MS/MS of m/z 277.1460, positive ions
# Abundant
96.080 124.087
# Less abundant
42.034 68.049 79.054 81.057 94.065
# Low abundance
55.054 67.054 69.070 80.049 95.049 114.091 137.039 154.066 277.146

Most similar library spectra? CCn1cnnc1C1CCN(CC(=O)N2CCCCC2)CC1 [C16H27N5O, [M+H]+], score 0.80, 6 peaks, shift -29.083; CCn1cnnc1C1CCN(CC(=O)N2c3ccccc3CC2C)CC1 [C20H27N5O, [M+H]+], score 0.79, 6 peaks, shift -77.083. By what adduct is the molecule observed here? [M+H]+. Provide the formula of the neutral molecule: C14H17FN4O. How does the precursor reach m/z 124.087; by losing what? C8H8FNO. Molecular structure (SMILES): Cc1ccc(F)cc1C(=O)NC(C)(C)c1cn(C)nn1. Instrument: Orbitrap ID-X. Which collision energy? 20% (normalized).
